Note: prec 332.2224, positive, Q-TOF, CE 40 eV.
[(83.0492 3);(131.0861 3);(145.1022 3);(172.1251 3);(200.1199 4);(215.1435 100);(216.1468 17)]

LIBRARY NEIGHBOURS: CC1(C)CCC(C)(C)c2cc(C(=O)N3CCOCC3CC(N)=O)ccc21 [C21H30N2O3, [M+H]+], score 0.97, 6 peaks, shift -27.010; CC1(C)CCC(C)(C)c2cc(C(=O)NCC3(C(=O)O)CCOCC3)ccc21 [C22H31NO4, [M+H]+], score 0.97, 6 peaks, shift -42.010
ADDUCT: [M+H]+
FORMULA: C20H29NO3
FRAGMENTS: 215.1435 C15H19O+, 200.1199 C14H16O+, 145.1022 C11H13+
GROUPS: amide; alcohol; benzene ring
SMILES: CC1(C)CCC(C)(C)c2cc(C(=O)NCC3(O)CCOC3)ccc21
